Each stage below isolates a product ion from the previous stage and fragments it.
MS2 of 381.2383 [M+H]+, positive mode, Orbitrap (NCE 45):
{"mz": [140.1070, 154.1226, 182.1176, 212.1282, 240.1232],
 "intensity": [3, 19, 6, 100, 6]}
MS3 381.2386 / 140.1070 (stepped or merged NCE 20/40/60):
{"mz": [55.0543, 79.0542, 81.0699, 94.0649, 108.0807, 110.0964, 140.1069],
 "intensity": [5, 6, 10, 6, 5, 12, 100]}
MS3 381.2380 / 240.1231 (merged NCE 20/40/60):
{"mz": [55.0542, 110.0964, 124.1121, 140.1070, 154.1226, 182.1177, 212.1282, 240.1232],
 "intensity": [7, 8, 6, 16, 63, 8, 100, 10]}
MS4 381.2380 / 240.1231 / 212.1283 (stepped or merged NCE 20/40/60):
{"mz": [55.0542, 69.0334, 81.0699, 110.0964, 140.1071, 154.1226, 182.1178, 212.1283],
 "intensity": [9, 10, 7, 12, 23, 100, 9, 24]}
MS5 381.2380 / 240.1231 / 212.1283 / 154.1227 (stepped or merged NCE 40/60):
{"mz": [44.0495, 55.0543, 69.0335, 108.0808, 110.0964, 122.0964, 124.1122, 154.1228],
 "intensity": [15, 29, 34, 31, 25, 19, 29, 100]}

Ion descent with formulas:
C20H33N2O5+, minus C12H19NO4 gives C8H14NO+
C20H33N2O5+, minus C8H15NO gives C12H18NO4+, minus CO gives C11H18NO3+, minus C2H2O2 gives C9H16NO+
Q: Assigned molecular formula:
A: C20H32N2O5
Q: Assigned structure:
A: CC1(C)CN(C(=O)COCC(=O)N2CC(C)(C)C3COCC32)C2COCC21
